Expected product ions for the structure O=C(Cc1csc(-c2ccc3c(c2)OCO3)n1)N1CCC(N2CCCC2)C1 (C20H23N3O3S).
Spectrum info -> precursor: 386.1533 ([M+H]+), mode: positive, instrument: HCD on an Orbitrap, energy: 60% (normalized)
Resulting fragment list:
44.979	4
70.065	28	C4H8N+
70.995	35
72.081	6	C4H10N+
96.081	7	C6H10N+
113.107	39	C6H13N2+
124.112	4	C8H14N+
141.139	13	C8H17N2+
148.039	21
188.016	7	C10H6NOS+
218.027	100	C11H8NO2S+
246.022	57	C12H8NO3S+
